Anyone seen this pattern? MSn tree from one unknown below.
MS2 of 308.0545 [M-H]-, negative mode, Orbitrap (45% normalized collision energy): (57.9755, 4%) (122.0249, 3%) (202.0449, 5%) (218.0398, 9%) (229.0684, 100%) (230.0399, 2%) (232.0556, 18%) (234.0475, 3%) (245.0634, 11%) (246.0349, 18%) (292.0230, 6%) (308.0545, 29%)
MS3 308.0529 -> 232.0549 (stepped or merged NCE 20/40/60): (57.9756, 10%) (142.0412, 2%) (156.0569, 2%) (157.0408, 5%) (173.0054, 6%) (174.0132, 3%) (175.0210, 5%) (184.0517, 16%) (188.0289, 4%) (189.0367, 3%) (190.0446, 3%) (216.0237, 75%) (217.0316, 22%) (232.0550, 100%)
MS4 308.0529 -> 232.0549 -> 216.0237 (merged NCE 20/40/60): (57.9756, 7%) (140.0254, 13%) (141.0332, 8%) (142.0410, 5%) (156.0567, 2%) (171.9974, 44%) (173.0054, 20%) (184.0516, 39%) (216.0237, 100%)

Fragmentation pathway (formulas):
C13H14N3O2S2- -(C2H4OS)-> C11H10N3OS- -(CH4)-> C10H6N3OS-
formula	C13H15N3O2S2
smiles	CSc1ncc(C)c(Nc2ccc(S(C)(=O)=O)cc2)n1
